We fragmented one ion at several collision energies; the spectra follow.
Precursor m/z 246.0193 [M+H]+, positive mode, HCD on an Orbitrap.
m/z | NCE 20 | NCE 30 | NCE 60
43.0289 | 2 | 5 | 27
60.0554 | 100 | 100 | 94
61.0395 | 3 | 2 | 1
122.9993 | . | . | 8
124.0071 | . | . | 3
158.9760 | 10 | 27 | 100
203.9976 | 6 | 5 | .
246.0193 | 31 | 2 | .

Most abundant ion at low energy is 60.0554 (CH6N3+); at high energy it is 158.9760 (C7H5Cl2+).
fragments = 158.9760 C7H5Cl2+; 60.0554 CH6N3+; 43.0289 CH3N2+
formula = C9H9Cl2N3O
class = Benzene and substituted derivatives / Halobenzenes
smiles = c1ccc(Cl)c(CC(=O)N=C(N)N)c1Cl
name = guanfacine
